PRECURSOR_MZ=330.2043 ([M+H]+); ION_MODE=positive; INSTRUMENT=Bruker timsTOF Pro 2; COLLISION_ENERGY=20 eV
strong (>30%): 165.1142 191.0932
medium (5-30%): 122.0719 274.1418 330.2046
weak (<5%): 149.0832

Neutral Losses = C4H8 (butene) to 274.1418
Formula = C16H23N7O
Smiles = c1(N2CCN(C(=O)Nc3cnn(C(C)(C)C)c3)CC2)ncccn1
